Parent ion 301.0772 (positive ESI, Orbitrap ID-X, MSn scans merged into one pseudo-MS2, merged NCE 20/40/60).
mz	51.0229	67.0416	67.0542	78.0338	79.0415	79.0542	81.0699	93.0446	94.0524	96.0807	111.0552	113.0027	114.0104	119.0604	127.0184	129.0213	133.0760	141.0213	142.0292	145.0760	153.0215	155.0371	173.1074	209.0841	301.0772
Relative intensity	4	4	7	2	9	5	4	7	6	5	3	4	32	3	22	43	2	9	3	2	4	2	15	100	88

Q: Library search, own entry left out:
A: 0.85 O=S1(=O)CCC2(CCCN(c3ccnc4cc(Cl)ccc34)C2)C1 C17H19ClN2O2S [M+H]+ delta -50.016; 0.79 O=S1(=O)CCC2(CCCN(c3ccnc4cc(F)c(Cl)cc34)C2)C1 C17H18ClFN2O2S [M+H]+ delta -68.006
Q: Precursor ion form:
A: [M+H]+
Q: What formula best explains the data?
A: C13H17ClN2O2S
Q: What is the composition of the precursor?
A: C13H18ClN2O2S+
Q: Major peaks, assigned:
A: 209.0841 C11H14ClN2+; 129.0213 C5H6ClN2+; 114.0104 C5H5ClN+
Q: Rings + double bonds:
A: 6
Q: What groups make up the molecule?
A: sulfone, pyridine, piperidine, aryl chloride
Q: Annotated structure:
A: O=S1(=O)CCC2(CCCN(c3ccncc3Cl)C2)C1
